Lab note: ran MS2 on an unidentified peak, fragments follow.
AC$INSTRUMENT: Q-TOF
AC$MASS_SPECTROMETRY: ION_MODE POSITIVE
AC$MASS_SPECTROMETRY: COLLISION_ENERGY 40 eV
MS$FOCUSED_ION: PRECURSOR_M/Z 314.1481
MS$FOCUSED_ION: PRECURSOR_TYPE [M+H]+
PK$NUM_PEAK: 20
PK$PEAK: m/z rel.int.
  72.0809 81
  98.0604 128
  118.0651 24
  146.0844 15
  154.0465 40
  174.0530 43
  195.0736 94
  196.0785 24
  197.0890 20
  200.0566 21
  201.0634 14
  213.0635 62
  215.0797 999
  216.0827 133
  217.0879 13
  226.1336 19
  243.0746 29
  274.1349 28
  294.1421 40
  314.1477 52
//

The [M+H]+ assignment implies a neutral mass of 314.1481 - 1.0073 = 313.1408 Da.
Formula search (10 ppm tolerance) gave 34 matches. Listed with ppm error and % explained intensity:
C15H18F3N3O +2.0 ppm, 88%
C9H20FN5O6 +3.4 ppm, 88%
C11H25FN3O2PS +6.1 ppm, 90%
No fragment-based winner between C15H18F3N3O and C11H25FN3O2PS; C15H18F3N3O is assigned (+2.0 ppm, RDBE 7).
Working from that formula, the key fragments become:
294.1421 C15H18F2N3O+, loss of hydrogen fluoride (FH)
215.0797 C10H10F3N2+, loss of C5H9NO
213.0635 C10H8F3N2+, loss of C5H11NO
174.0530 C8H7F3N+, loss of C7H12N2O
154.0465 C8H6F2N+, loss of C7H13FN2O
98.0604 C5H8NO+, loss of C10H11F3N2
72.0809 C4H10N+, loss of C11H9F3N2O
The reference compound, Cc1nc2c(c(C(F)(F)F)n1)CC(C(=O)N1CCCC1)CC2, has the formula C15H18F3N3O.
